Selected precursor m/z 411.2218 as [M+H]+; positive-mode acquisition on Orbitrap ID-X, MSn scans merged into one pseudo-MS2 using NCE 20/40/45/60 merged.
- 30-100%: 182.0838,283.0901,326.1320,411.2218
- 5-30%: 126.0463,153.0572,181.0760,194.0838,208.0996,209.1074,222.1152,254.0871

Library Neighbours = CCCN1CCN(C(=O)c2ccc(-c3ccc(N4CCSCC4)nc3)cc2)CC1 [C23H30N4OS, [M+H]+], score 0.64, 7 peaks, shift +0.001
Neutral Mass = 410.2140
Formula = C23H30N4OS
Precursor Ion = C23H31N4OS+
Fragments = 326.1320 C18H20N3OS+, 283.0901 C16H15N2OS+, 209.1074 C14H13N2+, 208.0996 C14H12N2+, 194.0838 C13H10N2+, 182.0838 C12H10N2+, 181.0760 C12H9N2+, 153.0572 C11H7N+
Smiles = O=C(NCCN1CCCCC1)c1ccc(-c2ccc(N3CCSCC3)nc2)cc1
Name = N-[2-(PIPERIDIN-1-YL)ETHYL]-4-[6-(THIOMORPHOLIN-4-YL)PYRIDIN-3-YL]BENZAMIDE
